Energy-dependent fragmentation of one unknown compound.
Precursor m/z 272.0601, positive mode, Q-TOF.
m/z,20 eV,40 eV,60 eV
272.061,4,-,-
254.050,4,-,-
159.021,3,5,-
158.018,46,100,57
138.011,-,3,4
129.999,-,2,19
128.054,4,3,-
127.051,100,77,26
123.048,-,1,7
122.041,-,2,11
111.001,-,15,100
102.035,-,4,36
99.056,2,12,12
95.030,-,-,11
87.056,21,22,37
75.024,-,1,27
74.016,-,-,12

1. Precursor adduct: [M+H]+
2. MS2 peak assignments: 158.018 C7H6ClFN+, 129.999 C6H4ClF+, 127.051 C5H7N2O2+, 122.041 C7H5FN+, 99.056 C4H7N2O+, 95.030 C6H4F+, 87.056 C3H7N2O+
3. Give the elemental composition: C11H11ClFN3O2
4. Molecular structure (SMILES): c1c(Cl)ccc(NCC(=O)N2CCNC2=O)c1F
